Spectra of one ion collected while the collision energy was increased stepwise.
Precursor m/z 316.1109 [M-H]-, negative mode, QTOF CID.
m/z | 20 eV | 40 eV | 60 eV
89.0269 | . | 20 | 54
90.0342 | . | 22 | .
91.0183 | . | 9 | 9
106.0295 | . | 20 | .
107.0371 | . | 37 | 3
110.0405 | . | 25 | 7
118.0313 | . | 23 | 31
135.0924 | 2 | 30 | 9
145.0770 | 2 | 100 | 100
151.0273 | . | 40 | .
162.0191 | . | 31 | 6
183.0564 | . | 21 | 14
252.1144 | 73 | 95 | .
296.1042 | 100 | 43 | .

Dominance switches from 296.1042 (C16H14N3O3-) to 145.0770 (C9H9N2-) across the collision energy range.
Q: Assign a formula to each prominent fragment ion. 296.1042 C16H14N3O3-, 252.1144 C15H14N3O-, 162.0191 C8H4NO3-, 145.0770 C9H9N2-, 135.0924 C8H11N2-, 110.0405 C6H5FN-, 107.0371 C6H5NO-, 106.0295 C6H4NO-. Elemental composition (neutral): C16H16FN3O3. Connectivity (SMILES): Cc1ncc(C(=O)Nc2cc(C(=O)O)ccc2F)c(C(C)C)n1.
